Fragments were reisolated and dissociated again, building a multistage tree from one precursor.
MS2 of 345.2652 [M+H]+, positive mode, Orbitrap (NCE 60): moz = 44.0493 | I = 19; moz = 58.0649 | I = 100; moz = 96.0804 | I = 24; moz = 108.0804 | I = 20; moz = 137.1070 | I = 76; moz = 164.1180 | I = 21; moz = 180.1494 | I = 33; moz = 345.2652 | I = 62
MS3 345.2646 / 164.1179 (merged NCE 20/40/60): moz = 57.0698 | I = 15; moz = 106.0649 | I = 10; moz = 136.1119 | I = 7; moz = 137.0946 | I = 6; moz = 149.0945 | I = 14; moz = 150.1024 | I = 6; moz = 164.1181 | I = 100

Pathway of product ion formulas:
C20H33N4O+, minus C11H19NO gives C9H14N3+
1. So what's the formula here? C20H32N4O
2. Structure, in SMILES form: CC(C)(C)c1ccc(N2CC3CN(CC4CCCOC4)CC3C2)nn1
